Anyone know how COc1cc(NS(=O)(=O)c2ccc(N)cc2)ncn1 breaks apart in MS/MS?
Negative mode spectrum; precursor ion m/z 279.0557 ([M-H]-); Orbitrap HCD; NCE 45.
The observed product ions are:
(66.009,1000)
(132.056,799)
(124.051,357)
(122.035,355)
(65.014,214)
(183.067,194)
(279.054,192)
(158.072,119)
(199.062,96)
(215.093,65)
(195.023,54)
(108.020,53)
